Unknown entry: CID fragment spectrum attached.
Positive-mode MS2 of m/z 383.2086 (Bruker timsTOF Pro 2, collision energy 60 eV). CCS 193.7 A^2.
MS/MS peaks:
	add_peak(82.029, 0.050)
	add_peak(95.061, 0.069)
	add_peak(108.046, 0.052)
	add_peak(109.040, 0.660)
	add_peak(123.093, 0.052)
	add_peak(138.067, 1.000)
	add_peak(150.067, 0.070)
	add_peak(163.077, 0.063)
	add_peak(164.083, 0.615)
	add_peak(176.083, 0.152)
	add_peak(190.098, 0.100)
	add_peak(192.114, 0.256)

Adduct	[M+H]+
Formula	C21H26N4O3
Smiles	COc1ccnc(N2CCC(C(=O)N3CC(C)Oc4ccc(C)cc43)CC2)n1
